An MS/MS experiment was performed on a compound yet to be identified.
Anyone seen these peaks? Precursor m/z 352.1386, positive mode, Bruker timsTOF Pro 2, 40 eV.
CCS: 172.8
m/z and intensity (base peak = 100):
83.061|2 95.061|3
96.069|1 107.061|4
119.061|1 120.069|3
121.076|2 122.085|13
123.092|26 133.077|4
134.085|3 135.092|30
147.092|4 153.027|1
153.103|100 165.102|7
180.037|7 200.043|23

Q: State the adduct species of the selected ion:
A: [M+H]+
Q: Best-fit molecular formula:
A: C16H16F3N5O
Q: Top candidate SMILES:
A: Cn1ccnc1C1OCCC1CNc1nc(C(F)(F)F)ccc1C#N
